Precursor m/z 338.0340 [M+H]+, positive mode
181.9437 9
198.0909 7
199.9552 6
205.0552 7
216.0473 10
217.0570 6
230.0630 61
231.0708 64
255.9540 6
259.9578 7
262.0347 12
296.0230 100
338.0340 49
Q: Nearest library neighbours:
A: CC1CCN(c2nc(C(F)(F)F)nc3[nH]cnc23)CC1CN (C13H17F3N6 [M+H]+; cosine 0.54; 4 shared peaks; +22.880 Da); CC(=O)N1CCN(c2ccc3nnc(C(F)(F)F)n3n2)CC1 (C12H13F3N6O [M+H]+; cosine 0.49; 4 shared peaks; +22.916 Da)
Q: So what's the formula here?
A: C15H15NO2S3
Q: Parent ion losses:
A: C2H2O (ketene) to 296.0230
Q: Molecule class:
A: Phenol ethers / Anisoles
Q: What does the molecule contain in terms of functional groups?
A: amide; methoxy; benzene ring
Q: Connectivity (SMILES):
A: O(C)c1ccc2c(c1)N(C(C)=O)C(C)(C)c1ssc(=S)c1-2
Q: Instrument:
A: Orbitrap ID-X
Q: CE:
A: NCE 20/30/60 merged
